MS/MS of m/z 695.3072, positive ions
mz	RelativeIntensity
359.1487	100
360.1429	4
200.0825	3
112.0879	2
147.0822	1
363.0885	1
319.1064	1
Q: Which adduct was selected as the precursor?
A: [2M+Na]+
Q: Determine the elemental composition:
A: C19H20N4O2
Q: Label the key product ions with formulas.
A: 359.1487 C19H20N4NaO2+
Q: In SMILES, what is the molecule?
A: CCc1nc(-c2ccc(C(=O)NC(CO)c3ccccc3)cc2)n[nH]1
Q: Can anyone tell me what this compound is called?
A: 4-(5-ethyl-1H-1,2,4-triazol-3-yl)-N-(2-hydroxy-1-phenylethyl)benzamide
Q: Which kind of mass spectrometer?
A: Bruker timsTOF Pro 2
Q: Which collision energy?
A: stepped 20/40/60 eV
Q: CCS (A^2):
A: 278.9
